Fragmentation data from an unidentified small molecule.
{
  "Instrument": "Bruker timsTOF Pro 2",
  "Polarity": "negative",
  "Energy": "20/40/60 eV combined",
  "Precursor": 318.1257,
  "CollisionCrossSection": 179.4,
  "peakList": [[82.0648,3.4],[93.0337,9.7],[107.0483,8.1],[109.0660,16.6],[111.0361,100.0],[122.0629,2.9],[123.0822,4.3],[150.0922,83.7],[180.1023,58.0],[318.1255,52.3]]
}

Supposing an [M-H]- ion, M works out to 318.1257 + 1.0073 = 319.1330 Da.
Accurate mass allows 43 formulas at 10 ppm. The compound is C16H18FN3O3 (-0.8 ppm, 9 rings plus double bonds).
Main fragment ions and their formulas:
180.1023 C10H14NO2-, loss of C6H3FN2O
150.0922 C9H12NO-, loss of C7H5FN2O2
111.0361 C5H4FN2-, loss of C11H13NO3
109.0660 C7H9O-, loss of C9H8FN3O2
107.0483 C7H7O-, loss of C9H10FN3O2
93.0337 C6H5O-, loss of C10H12FN3O2
Substructure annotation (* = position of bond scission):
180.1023 *N1CCOCC1c1ccc(CC)o1
111.0361 *Nc1ccncc1F
109.0660 *C(*)c1ccc(CC)o1
107.0483 *C(*)c1ccc(CC)o1
Solution: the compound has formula C16H18FN3O3 and SMILES CCc1ccc(C2COCCN2C(=O)Nc2ccncc2F)o1.
